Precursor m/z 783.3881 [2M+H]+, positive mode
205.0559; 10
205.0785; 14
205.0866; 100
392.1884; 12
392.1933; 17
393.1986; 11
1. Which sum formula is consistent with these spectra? C23H25N3O3
2. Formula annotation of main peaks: 205.0866 C12H13O3+
3. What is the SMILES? CC=Cc1cc(C(=O)N2CCCC2c2nc3ccccc3[nH]2)cc(OC)c1OC
4. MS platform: Bruker timsTOF Pro 2
5. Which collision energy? 60 eV
6. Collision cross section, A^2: 285.4
